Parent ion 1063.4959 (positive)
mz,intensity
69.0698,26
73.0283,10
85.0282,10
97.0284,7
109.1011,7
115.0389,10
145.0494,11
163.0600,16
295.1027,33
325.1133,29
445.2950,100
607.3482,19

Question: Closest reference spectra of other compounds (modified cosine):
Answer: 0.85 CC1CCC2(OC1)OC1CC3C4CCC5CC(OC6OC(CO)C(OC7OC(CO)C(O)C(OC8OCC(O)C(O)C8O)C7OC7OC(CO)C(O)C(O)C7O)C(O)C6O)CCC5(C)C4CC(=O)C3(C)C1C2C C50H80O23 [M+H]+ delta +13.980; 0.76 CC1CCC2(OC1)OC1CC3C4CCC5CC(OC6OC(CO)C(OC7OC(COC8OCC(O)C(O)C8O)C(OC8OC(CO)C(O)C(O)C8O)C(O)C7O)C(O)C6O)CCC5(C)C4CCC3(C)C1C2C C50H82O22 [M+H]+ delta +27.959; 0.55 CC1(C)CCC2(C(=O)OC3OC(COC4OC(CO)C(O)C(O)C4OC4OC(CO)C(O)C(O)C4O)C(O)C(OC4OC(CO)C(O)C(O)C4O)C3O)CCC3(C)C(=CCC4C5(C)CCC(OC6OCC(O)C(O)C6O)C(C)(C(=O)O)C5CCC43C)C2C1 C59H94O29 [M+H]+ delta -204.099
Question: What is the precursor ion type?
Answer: [M+H]+
Question: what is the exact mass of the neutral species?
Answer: 1062.4883
Question: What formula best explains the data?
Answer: C50H78O24
Question: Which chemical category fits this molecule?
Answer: Steroidal glycosides
Question: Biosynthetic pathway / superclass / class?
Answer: Terpenoids / Steroids / Spirostane steroids
Question: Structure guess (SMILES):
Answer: CC1CCC2(OC1)OC1CC3C4CCC5CC(OC6OC(CO)C(OC7OC(CO)C(O)C(OC8OCC(O)C(O)C8O)C7OC7OC(CO)C(O)C(O)C7O)C(O)C6O)C(O)CC5(C)C4=CC(=O)C3(C)C1C2C
Question: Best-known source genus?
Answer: Hosta
Question: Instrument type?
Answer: Orbitrap ID-X, MSn scans merged into one pseudo-MS2
Question: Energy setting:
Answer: stepped or merged NCE 15/20/40/60
